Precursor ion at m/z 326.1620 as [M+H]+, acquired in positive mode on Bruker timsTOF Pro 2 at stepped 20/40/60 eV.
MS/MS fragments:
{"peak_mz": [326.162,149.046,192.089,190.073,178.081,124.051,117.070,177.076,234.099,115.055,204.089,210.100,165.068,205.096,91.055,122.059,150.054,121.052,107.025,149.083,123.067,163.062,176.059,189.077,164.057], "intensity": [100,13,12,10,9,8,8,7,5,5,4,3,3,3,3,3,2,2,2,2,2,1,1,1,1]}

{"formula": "C17H19N5O2", "smiles": "c1(CC2COCCN2c2nc3c(cnn3C)c(=O)[nH]2)ccccc1"}
